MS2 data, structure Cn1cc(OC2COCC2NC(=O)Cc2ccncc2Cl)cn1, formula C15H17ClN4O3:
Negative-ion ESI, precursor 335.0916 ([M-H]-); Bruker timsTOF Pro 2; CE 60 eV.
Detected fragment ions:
89.003/0.10; 97.041/0.10 C4H5N2O-; 116.014/0.09 C7H2NO-; 126.012/0.42 C6H5ClN-; 151.007/0.34 C7H4ClN2-
151.991/1.00 C7H3ClNO-
CCS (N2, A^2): 173.6
